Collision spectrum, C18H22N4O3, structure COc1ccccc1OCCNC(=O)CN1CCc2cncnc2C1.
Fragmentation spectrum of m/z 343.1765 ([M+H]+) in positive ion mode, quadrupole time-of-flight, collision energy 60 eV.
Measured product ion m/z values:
[148.088 : 1.00 | 119.061 : 0.30 | 92.050 : 0.14 | 121.077 : 0.09 | 134.072 : 0.07 | 133.064 : 0.07 | 135.080 : 0.05 | 107.061 : 0.05 | 146.072 : 0.05 | 131.061 : 0.02 | 94.066 : 0.02]
Ion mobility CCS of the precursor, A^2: 178.1
